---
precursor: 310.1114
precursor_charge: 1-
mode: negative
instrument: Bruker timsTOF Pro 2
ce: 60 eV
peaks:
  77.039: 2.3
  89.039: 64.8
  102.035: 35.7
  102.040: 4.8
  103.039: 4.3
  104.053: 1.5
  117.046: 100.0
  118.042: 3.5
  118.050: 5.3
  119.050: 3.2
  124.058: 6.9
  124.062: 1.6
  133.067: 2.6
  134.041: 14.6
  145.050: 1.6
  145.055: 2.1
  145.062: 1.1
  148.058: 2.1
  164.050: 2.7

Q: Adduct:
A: [M-H]-
Q: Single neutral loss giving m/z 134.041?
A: C8H8N4O
Q: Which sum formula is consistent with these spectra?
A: C16H14FN5O
Q: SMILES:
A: Cc1ccc(F)cc1NC(=O)Cn1nnc(-c2ccccc2)n1
